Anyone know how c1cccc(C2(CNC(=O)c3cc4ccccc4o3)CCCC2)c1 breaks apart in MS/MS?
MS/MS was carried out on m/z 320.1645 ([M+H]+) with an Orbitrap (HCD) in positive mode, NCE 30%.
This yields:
67.054 = 4 "C5H7+" | 81.070 = 22 "C6H9+" | 91.054 = 58 "C7H7+" | 117.070 = 5 "C9H9+" | 119.049 = 7 "C8H7O+" | 145.028 = 12 "C9H5O2+" | 159.117 = 11 "C12H15+" | 162.055 = 100 "C9H8NO2+" | 320.164 = 8 "C21H22NO2+"
